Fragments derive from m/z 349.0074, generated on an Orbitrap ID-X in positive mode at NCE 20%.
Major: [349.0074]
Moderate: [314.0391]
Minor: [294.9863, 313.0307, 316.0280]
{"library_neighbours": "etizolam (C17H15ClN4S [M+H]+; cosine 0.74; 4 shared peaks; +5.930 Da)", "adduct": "[M+H]+", "candidate_formulas": "C15H10Cl2N4S (-0.6 ppm), C14H14Cl2O4S (+3.3 ppm), C16H5ClN6S (+4.7 ppm); 71 CHNOPSFCl formulas within 5 ppm", "formula": "C15H10Cl2N4S", "fragments": "314.0391 C15H11ClN4S+", "smiles": "Cc1nnc2n1-c1sc(Cl)cc1C(c1ccccc1Cl)=NC2"}
